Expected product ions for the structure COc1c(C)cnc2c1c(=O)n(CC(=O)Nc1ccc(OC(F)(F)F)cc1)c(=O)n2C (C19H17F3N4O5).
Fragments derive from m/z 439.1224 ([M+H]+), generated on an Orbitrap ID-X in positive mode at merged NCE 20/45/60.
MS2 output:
high (over 30%):
439.1217 [C19H18F3N4O5+] 262.0819 [C12H12N3O4+] 234.0871 [C11H12N3O3+] 222.0871 [C10H12N3O3+] 179.0812
mid (5 to 30%):
252.0976 206.0920 [C10H12N3O2+] 177.0654
